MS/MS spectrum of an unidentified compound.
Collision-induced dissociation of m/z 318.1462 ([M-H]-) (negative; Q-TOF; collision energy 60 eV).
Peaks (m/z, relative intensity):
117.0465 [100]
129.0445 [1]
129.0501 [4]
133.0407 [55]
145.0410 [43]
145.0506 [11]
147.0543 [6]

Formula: C16H21N3O4
Smiles: CC1CN(CC(=O)N2CC(=O)Nc3ccccc32)CC(CO)O1
